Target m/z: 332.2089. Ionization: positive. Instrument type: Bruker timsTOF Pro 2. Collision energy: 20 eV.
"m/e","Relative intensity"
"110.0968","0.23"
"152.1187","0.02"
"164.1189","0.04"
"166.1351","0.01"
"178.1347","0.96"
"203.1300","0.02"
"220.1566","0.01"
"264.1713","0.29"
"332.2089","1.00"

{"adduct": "[M+H]+", "neutral_mass": "331.2008", "formula": "C17H25N5O2", "rdbe": "8", "smiles": "c1cnn(CC2CCCCN2Cc2noc(C3CCOCC3)n2)c1", "name": "1-{[5-(oxan-4-yl)-1,2,4-oxadiazol-3-yl]methyl}-2-[(1H-pyrazol-1-yl)methyl]piperidine"}
